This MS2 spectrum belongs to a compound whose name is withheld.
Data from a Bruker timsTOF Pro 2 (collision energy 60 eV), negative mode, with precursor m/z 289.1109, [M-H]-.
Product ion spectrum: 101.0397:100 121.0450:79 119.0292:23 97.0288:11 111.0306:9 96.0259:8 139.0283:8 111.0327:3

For [M-H]- the neutral molecule weighs 289.1109 + 1.0073 = 290.1182.
Considering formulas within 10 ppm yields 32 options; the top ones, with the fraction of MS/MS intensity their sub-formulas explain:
C14H15FN4O2 +0.9 ppm, 100%
C11H16F2N4O3 -3.0 ppm, 100%
C12H20FN2O3P -4.8 ppm, 100%
C9H18N6O3S +7.1 ppm, 100%
Fragments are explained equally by C14H15FN4O2 and C11H16F2N4O3; identified formula C14H15FN4O2 (+0.9 ppm, RDBE 9).
Reading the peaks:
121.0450 C8H6F-, loss of C6H8N4O2
119.0292 C8H4F-, loss of C6H10N4O2
111.0306 C3H3N4O-, loss of C11H11FO
101.0397 C8H5-, loss of C6H9FN4O2
Substructure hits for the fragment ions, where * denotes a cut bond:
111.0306 *NCc1n[nH]c(=O)[nH]1
Taken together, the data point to 1-(3-fluorophenyl)-N-[(5-oxo-4,5-dihydro-1H-1,2,4-triazol-3-yl)methyl]cyclobutane-1-carboxamide (C14H15FN4O2; O=C(NCc1n[nH]c(=O)[nH]1)C1(c2cccc(F)c2)CCC1).
